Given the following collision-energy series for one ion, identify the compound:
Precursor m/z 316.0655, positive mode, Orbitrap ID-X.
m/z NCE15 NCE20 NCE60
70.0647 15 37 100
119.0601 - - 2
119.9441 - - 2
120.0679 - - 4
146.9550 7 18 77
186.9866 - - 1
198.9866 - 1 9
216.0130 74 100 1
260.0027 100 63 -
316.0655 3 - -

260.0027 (C8H11BrN3O2+) is most intense at low collision energy but is overtaken by 70.0647 (C4H8N+) at high collision energy.
{"adduct": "[M+H]+", "fragments": "260.0027 C8H11BrN3O2+; 216.0130 C7H11BrN3+; 146.9550 C3H4BrN2+; 70.0647 C4H8N+", "formula": "C12H18BrN3O2", "smiles": "CC(C)(C)OC(=O)N1CCCC1c1ncc(Br)[nH]1"}
